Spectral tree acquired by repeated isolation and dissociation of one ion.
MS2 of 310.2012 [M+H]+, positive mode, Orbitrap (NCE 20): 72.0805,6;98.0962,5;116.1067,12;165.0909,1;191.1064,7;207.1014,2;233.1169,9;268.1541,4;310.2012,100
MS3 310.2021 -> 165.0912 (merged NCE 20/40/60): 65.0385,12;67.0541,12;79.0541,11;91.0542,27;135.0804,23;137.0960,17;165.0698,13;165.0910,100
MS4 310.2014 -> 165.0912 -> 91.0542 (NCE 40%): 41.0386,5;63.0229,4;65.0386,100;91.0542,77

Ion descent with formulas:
C17H28NO4+ -(C7H15NO2)-> C10H13O2+
What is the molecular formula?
C17H27NO4
To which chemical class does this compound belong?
Benzenoids / Phenol esters
Translate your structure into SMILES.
CC(=O)Oc1c(C)cc(OCC(O)CNC(C)C)c(C)c1C
Proper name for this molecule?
Metipranolol
